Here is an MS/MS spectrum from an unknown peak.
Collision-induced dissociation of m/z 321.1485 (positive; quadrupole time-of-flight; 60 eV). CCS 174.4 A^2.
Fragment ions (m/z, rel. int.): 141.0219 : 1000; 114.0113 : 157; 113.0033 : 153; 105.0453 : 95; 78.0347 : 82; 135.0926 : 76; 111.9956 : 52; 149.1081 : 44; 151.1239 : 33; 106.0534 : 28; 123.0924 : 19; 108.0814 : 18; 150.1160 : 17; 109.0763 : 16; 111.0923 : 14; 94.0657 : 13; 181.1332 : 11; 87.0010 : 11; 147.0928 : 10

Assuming [M+H]+, what neutral mass results? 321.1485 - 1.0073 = 320.1412 Da.
Taking C16H21ClN4O from the 44 candidates at 10 ppm (+2.6 ppm error, RDBE 8).
Product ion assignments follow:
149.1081 C9H13N2+, loss of C7H9ClN2O
141.0219 C6H6ClN2+, loss of C10H16N2O
135.0926 C8H11N2+, loss of C8H11ClN2O
114.0113 C5H5ClN+, loss of C11H17N3O
111.9956 C5H3ClN+, loss of C11H19N3O
105.0453 C6H5N2+, loss of C10H17ClN2O
78.0347 C5H4N+, loss of C11H18ClN3O
Here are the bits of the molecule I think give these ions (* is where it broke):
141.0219 *CNc1ccncc1Cl
114.0113 *c1ccncc1Cl
111.9956 *c1ccncc1Cl
105.0453 *CNc1ccncc1*
Note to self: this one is Cc1nn(C)c(C)c1C1OCCC1CNc1ccncc1Cl, C16H21ClN4O.
